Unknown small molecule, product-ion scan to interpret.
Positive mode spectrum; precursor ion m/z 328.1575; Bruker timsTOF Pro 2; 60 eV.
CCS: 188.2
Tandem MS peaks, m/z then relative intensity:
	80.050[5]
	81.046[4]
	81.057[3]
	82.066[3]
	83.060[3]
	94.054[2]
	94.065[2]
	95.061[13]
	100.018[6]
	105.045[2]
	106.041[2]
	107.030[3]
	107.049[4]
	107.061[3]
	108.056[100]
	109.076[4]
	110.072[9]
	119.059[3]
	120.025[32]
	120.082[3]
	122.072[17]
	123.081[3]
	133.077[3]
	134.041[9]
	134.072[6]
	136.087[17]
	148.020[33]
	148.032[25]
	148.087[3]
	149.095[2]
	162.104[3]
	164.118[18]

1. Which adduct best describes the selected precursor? [M+H]+
2. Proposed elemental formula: C17H18FN5O
3. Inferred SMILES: Cn1cc(N2CCCC(NC(=O)c3ccc(F)c(C#N)c3)C2)cn1
